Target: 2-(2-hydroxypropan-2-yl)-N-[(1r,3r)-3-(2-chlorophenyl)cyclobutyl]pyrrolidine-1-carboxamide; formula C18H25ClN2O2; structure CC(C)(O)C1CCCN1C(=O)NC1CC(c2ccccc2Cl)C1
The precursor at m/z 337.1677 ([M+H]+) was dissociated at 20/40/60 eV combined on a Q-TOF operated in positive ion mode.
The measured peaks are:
-----
112.1130 / 100
319.1574 / 76
97.0897 / 10
96.0820 / 9
84.0820 / 9
337.1684 / 8
130.0782 / 5
129.0708 / 4
-----
